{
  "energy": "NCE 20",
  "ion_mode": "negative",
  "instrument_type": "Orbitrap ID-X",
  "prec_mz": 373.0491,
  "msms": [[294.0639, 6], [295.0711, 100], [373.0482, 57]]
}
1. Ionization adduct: [M-H]-
2. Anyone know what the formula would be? C17H14N2O6S
3. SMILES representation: CS(=O)(=O)Nc1cc2occ(NC=O)c(=O)c2cc1Oc1ccccc1
4. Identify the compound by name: Iguratimod
